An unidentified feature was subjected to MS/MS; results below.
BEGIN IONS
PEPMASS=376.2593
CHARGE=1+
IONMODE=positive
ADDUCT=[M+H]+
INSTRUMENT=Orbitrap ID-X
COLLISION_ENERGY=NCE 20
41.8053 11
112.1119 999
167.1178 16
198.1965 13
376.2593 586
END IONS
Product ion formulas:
112.1119 C7H14N+
Molecular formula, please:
C21H33N3O3
Inferred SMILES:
COc1ccc(OC)c(CC(=O)N2CCN(CC3CCCCN3C)CC2)c1
